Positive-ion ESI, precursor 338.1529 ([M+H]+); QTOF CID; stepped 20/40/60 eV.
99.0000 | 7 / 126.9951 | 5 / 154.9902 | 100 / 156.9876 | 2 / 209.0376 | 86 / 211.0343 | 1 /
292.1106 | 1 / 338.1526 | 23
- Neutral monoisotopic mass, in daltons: 337.1445
- Candidate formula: C18H24ClNO3
- Annotated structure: CCOC1CCN(C(=O)c2ccc(OC3CCC3)cc2Cl)CC1
